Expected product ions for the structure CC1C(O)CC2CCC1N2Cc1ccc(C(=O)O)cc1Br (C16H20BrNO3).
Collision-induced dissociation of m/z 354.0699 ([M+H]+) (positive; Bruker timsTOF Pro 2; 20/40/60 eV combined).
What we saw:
MZ: 78.0471, 106.0421, 134.0372, 184.9607, 212.9556, 294.0127, 308.0287, 336.0605, 354.0709
relative abundance: 2, 3, 2, 39, 68, 4, 34, 18, 100
assignment: C6H6+, C7H6O+, C8H6O2+, C7H6BrO+, C8H6BrO2+, C13H13BrNO2+, C14H15BrNO2+, C16H19BrNO2+, C16H21BrNO3+
